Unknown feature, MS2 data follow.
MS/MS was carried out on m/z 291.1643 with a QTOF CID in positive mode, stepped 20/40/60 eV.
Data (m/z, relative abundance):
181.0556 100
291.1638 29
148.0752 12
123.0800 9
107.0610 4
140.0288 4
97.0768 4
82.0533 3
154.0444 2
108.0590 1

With [M+H]+ as the ion type, we get M = 291.1643 - 1.0073 = 290.1570.
We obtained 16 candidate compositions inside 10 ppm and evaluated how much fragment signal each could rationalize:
C15H22N4S +1.7 ppm, 100%
C12H20F2N4O2 +5.5 ppm, 91%
C14H26O4S +6.4 ppm, 92%
Preferred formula C15H22N4S -- +1.7 ppm, RDBE 7, strongest fragment support.
Annotated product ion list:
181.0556 C7H9N4S+, loss of C8H14
148.0752 C7H8N4+, loss of C8H15S
For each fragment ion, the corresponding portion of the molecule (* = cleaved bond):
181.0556 *Sc1nnc2cc(C)nc(C)n12
148.0752 *c1nnc2cc(C)nc(C)n12
Match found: C15H22N4S / Cc1cc2nnc(SC3CCC(C)(C)CC3)n2c(C)n1
